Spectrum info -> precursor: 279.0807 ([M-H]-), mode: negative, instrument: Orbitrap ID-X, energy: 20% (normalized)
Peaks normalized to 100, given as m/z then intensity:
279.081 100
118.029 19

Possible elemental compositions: C13H16N2O3S (-0.7 ppm), C11H18FO5P (+1.4 ppm), C16H12F4 (+1.7 ppm), C13H13F5O (-2.4 ppm); 17 CHNOPSFCl formulas within 5 ppm
Proposed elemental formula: C13H16N2O3S
What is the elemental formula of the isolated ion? C13H15N2O3S-
What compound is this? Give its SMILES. CC(C)CCC(=O)NS(=O)(=O)c1cccc(C#N)c1
